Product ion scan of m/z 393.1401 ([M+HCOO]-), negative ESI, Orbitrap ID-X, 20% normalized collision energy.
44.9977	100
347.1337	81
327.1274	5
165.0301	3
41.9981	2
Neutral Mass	348.1409
Candidate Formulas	C17H27ClFO2P (-0.6 ppm), C14H19F3N4O3 (+2.8 ppm), C14H28ClF2O3P (-3.9 ppm); 35 CHNOPSFCl formulas within 5 ppm
Formula	C14H19F3N4O3
Fragments	347.1337 C14H18F3N4O3-; 327.1274 C14H17F2N4O3-
Neutral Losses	CH2O2 (formic acid from the adduct) to 347.1337
Smiles	CC1CN(C(=O)NCc2ccc(C(N)=O)o2)CCN1CC(F)(F)F
